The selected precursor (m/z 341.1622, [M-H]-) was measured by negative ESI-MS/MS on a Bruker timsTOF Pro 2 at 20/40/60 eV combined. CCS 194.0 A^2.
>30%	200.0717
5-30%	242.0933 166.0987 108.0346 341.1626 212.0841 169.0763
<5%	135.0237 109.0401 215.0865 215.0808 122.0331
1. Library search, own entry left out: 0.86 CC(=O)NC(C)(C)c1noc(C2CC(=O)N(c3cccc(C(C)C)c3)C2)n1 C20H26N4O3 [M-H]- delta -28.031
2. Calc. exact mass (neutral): 342.1692
3. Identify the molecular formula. C18H22N4O3
4. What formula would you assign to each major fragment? 242.0933 C13H12N3O2-; 166.0987 C8H12N3O-; 108.0346 C5H4N2O-
5. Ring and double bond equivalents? 10
6. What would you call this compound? N-(2-{5-[1-(4-methylphenyl)-5-oxopyrrolidin-3-yl]-1,2,4-oxadiazol-3-yl}propan-2-yl)acetamide
7. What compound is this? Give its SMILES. c1(C)ccc(N2CC(c3nc(C(C)(C)NC(C)=O)no3)CC2=O)cc1
